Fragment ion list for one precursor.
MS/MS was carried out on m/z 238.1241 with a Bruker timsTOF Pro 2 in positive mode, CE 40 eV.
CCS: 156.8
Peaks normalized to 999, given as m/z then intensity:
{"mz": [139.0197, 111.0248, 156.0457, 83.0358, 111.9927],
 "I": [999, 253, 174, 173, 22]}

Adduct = [M+H-H2O]+
Precursor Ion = C13H17FNO2+
Fragments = 156.0457 C7H7FNO2+, 139.0197 C7H4FO2+, 111.0248 C6H4FO+, 83.0358 C4H5NO+
Formula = C13H18FNO3
Rdbe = 5
Groups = amide, phenol, alcohol, benzene ring, aryl fluoride
Name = 2-fluoro-6-hydroxy-N-(3-hydroxy-4-methylpentyl)benzamide
Smiles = CC(C)C(O)CCNC(=O)c1c(O)cccc1F
